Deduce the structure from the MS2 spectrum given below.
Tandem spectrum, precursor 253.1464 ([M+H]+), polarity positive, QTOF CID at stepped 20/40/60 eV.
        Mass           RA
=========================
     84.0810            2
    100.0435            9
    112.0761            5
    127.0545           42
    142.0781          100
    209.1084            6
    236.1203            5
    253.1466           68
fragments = 236.1203 C12H15FN3O+, 142.0781 C6H9FN3+, 112.0761 C6H10NO+
formula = C12H17FN4O
groups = lactam, aniline nitrogen, pyrimidine, aryl fluoride
smiles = CCc1ncnc(NC2CCC(=O)NC2C)c1F
